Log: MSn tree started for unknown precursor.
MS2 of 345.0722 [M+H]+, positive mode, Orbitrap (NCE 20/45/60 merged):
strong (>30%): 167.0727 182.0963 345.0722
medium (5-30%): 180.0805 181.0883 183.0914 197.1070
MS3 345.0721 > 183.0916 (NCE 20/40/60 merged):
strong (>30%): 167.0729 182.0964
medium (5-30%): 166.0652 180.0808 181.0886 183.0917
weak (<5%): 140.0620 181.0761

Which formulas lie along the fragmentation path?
C17H17N2O2S2+ -(C5H6O2S2)-> C12H11N2+
Proposed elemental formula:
C17H16N2O2S2
Compound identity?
N-{[2-(3-METHYLPHENYL)PYRIDIN-3-YL]METHYL}THIOPHENE-2-SULFONAMIDE
Annotated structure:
Cc1cccc(-c2ncccc2CNS(=O)(=O)c2cccs2)c1
